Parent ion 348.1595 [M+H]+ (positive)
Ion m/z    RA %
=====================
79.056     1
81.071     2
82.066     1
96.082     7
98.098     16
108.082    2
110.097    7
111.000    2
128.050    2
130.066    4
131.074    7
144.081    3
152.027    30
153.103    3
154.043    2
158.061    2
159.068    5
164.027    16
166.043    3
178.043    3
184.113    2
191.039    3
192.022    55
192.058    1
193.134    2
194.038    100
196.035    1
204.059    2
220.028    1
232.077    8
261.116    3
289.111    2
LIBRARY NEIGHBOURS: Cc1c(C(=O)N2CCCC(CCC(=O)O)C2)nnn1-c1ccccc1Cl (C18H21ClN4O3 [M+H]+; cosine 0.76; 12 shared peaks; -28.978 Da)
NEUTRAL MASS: 347.1513
FORMULA: C17H22ClN5O
FRAGMENTS: 110.097 C7H12N+, 98.098 C6H12N+, 96.082 C6H10N+
SMILES: CNCC1CCN(C(=O)c2nnn(-c3ccccc3Cl)c2C)CC1
INSTRUMENT: Bruker timsTOF Pro 2
COLLISION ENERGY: 40 eV
CCS: 182.7
